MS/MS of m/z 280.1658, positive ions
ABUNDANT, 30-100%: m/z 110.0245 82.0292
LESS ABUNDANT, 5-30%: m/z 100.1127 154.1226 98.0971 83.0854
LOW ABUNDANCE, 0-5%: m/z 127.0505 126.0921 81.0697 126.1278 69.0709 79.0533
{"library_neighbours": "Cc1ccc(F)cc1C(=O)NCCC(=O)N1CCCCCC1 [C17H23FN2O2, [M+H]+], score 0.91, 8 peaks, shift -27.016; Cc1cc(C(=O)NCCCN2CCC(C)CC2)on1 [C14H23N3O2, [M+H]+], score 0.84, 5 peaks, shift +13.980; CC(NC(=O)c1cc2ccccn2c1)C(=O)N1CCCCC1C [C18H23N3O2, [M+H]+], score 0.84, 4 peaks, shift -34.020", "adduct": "[M+H]+", "neutral_mass": "279.1583", "candidate_formulas": "C14H21N3O3 (+0.8 ppm), C12H23F2N3S (+1.6 ppm), C14H21F4N (-8.9 ppm); 11 CHNOPSFCl formulas within 10 ppm", "formula": "C14H21N3O3", "fragments": "154.1226 C9H16NO+; 110.0245 C5H4NO2+; 100.1127 C6H14N+; 98.0971 C6H12N+; 82.0292 C4H4NO+", "rdbe": "6", "groups": "amide", "name": "N-[3-(azepan-1-yl)-3-oxopropyl]-3-methyl-1,2-oxazole-5-carboxamide", "smiles": "Cc1cc(C(=O)NCCC(=O)N2CCCCCC2)on1", "instrument": "Bruker timsTOF Pro 2", "collision_energy": "60 eV", "ccs": "168.1"}
